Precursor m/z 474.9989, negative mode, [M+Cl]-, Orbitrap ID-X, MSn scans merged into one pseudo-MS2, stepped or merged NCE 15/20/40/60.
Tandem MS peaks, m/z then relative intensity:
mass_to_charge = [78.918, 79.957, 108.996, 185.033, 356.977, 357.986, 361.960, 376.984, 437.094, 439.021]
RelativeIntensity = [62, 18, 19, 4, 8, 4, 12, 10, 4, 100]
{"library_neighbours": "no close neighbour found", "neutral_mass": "440.0296", "formula": "C17H15BrF2N4O3", "fragments": "439.021 C17H14BrF2N4O3-, 78.918 Br-", "rdbe": "11", "smiles": "N(OCCO)C(=O)c1cc2c(ncn2C)c(F)c1Nc1ccc(Br)cc1F", "name": "Binimetinib"}
